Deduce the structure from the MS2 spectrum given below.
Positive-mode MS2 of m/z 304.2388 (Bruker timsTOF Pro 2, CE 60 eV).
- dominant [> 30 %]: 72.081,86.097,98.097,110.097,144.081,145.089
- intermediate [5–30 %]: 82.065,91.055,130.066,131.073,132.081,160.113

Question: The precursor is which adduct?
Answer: [M+H]+
Question: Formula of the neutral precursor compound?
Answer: C18H29N3O
Question: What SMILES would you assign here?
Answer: N1(C(C)C(=O)NCCC)CCC(Nc2ccc(C)cc2)CC1
